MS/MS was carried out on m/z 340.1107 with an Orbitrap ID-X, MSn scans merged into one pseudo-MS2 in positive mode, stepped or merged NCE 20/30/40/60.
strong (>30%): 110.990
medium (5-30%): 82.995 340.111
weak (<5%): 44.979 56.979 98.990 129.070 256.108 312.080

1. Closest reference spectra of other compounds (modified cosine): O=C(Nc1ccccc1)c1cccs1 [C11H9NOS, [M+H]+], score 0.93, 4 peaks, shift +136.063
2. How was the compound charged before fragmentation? [M+H]+
3. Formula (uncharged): C18H17N3O2S
4. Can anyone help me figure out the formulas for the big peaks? 256.108 C14H14N3O2+, 110.990 C5H3OS+, 82.995 C4H3S+
5. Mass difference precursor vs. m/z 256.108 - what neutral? C4H4S
6. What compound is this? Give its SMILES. Cc1noc(C2CN(C(=O)c3cccs3)CC2c2ccccc2)n1
